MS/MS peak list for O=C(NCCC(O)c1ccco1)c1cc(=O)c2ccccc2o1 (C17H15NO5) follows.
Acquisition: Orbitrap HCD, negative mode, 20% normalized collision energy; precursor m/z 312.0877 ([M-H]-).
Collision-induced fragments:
m/z,intensité (%)
44.0136,100
312.0874,87
145.0288,79
41.9980,70
109.0289,60
166.0503,34
188.0347,8
